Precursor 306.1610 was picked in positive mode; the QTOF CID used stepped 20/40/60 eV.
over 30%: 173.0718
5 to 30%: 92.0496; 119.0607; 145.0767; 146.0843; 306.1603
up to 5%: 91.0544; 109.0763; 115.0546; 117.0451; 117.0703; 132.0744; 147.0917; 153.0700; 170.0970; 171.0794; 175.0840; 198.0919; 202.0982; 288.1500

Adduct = [M+H]+
Neutral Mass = 305.1528
Fragments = 173.0718 C10H9N2O+, 146.0843 C9H10N2+, 145.0767 C9H9N2+
Diagnostic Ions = 91.0544 = benzyl/tropylium
Formula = C19H19N3O
Smiles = Cc1cccc2nc(CN3CCc4ccccc4C3)cc(=O)n12
